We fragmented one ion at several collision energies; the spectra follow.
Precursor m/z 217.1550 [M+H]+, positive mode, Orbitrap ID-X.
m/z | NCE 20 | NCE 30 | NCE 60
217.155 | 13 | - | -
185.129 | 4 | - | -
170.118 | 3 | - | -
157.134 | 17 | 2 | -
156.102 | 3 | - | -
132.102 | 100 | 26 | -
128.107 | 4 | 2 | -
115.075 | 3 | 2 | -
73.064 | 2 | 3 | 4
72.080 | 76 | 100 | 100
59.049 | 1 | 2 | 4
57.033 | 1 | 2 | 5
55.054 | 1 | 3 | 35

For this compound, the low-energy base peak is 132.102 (C6H14NO2+) and the high-energy base peak is 72.080 (C4H10N+).
Formula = C10H20N2O3
Smiles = COC(=O)C(NC(=O)C(C)CN)C(C)C
